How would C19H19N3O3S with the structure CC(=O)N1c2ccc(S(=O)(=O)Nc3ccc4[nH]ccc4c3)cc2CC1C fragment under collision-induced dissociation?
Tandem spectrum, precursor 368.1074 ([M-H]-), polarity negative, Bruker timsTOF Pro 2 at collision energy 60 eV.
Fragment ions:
30-100% at m/z 174.093 131.062 246.104 116.051 130.054 180.012.
5-30% at m/z 115.044 132.046 310.064.
0-5% at m/z 132.084 190.085 147.070.
